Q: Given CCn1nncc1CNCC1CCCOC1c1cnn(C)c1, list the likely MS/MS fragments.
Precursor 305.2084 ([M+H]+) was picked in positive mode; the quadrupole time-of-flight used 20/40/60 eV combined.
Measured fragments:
strong [>30%]: 139.0985	167.1188. medium [5-30%]: 70.0402	95.0610	98.0718	110.0719	111.0793	137.0716	165.1030. weak [<5%]: 121.0764.
Collision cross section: 170.0
